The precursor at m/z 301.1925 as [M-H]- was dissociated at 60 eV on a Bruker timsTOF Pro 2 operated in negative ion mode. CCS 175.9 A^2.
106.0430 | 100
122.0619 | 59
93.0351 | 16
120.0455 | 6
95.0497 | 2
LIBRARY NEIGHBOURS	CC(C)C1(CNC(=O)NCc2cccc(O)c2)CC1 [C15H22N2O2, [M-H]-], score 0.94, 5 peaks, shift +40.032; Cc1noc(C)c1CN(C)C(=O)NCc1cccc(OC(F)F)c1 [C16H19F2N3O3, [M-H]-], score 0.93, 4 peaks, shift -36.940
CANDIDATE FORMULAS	C18H26N2O2 (+1.2 ppm), C13H27ClN6 (+4.0 ppm), C11H23FN8O (+6.3 ppm), C16H25F3N2 (+9.2 ppm); 10 CHNOPSFCl formulas within 10 ppm
FORMULA	C18H26N2O2
FRAGMENTS	122.0619 C7H8NO-; 120.0455 C7H6NO-; 106.0430 C7H6O-; 93.0351 C6H5O-
SMILES	CC1(C)C2CCC1(C)C(NC(=O)NCc1cccc(O)c1)C2
